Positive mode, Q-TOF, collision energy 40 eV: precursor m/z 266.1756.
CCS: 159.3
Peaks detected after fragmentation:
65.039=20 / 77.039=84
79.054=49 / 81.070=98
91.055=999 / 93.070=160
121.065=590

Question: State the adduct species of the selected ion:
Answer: [M+H]+
Question: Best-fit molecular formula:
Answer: C15H23NO3
Question: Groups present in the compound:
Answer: alcohol; methoxy; secondary amine; benzene ring
Question: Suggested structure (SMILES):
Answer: COc1ccccc1CNC1(CCO)CCOCC1
